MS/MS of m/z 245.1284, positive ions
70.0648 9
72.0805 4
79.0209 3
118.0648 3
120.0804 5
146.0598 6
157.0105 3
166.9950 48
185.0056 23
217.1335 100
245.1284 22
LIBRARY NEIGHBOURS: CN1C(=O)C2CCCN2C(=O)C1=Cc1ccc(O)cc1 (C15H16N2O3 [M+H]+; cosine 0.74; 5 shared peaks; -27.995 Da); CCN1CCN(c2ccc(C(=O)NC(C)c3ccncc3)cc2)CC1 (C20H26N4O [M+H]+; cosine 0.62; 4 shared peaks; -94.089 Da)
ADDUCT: [M+H-H2O]+
NEUTRAL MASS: 262.1317
CANDIDATE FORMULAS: C14H18N2O3 (-0.2 ppm), C7H18N8OS (-2.8 ppm), C8H19N6O2P (+3.7 ppm), C11H19FN2O4 (-4.6 ppm); 7 CHNOPSFCl formulas within 5 ppm
FORMULA: C14H18N2O3
FRAGMENTS: 217.1335 C13H17N2O+; 146.0598 C9H8NO+; 120.0804 C8H10N+; 72.0805 C4H10N+; 70.0648 C4H8N+
NEUTRAL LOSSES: CO (carbon monoxide) to 217.1335
DIAGNOSTIC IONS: 70.0648 = pyrrolinium (proline/pyrrolidine immonium)
GROUPS: amide, alcohol, benzene ring, pyrrolidine
SMILES: O=C(NCC(=O)N1CCCC1)C(O)c1ccccc1
INSTRUMENT: Orbitrap ID-X
COLLISION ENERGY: NCE 20%
